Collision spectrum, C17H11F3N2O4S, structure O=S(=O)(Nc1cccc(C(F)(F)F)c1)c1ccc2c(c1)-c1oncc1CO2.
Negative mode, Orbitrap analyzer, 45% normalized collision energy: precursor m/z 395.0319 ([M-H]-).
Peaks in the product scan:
65.998 -> I=15
160.037 -> I=11
171.032 -> I=100
172.040 -> I=22
287.079 -> I=8
314.010 -> I=36
342.004 -> I=45
